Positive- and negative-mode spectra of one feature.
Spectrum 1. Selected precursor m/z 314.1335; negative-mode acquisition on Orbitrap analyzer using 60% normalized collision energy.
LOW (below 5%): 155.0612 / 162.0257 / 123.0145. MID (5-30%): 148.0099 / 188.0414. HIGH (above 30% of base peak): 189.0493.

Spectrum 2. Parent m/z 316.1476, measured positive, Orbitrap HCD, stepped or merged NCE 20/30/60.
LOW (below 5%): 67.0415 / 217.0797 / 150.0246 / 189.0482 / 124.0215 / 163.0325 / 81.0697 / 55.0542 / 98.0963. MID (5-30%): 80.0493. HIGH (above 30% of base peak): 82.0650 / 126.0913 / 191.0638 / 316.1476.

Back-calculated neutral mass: 315.1408 from 314.1335 as [M-H]-; 315.1403 from 316.1476 as [M+H]+.
formula	C17H21N3OS
fragments	from the [M-H]- precursor, 189.0493 C10H9N2S-, 188.0414 C10H8N2S-, 162.0257 C8H6N2S-, 148.0099 C7H4N2S-
smiles	O=C(CCC1CCNC1)Nc1ccc2nc(C3CC3)sc2c1
